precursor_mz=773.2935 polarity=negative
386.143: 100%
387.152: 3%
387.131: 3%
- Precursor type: [2M-H]-
- Formula: C19H19F2N5O2
- Which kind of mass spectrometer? Bruker timsTOF Pro 2
- CE: 40 eV
- CCS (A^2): 257.6
